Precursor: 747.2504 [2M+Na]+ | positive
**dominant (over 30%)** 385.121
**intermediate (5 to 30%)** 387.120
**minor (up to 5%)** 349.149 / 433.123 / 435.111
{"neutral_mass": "362.1300", "formula": "C18H22N2O4S", "instrument": "Bruker timsTOF Pro 2", "collision_energy": "20 eV", "ccs": "266.0"}
